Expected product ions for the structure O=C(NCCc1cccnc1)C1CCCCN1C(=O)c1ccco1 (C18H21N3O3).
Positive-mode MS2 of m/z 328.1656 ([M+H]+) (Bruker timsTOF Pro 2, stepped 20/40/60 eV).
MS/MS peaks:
tall: 95.014 [C5H3O2+] 178.087 [C10H12NO2+] 206.082 [C11H12NO3+]. short: 328.166 [C18H22N3O3+].
Collision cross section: 171.1
